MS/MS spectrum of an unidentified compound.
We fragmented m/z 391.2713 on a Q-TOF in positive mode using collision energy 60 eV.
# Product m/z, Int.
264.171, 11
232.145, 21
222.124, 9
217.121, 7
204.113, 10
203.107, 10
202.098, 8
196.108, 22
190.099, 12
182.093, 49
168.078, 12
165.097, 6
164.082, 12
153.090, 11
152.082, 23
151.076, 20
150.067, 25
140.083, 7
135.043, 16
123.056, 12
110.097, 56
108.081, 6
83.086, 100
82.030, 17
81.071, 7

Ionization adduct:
[M+H]+
Neutral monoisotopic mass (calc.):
390.2631
Any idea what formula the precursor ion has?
C21H35N4O3+
Fragment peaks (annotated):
182.093 C8H12N3O2+, 110.097 C7H12N+, 83.086 C6H11+
m/z 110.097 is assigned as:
C7H12N+
Going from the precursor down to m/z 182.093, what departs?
C13H23NO
Formula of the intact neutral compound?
C21H34N4O3
Double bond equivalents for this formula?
7
Which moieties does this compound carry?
amide, methoxy, aniline nitrogen, piperidine, pyrimidine
Candidate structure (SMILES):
COCc1nc(OC)cc(N2CCC(C(C)NC(=O)C3(C)CCCC3)CC2)n1
